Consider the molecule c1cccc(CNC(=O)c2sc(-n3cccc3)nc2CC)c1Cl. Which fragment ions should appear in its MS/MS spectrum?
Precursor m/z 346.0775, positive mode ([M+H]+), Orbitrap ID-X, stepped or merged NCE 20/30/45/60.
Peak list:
[44.9792, 5]
[85.0103, 8]
[87.0260, 6]
[91.0540, 3] (C7H7+)
[93.0444, 17]
[110.0056, 9] (C5H4NS+)
[125.0150, 42] (C7H6Cl+)
[164.0400, 18] (C8H8N2S+)
[177.0481, 4] (C9H9N2S+)
[179.0638, 19] (C9H11N2S+)
[205.0431, 20] (C10H9N2OS+)
[346.0776, 100] (C17H17ClN3OS+)
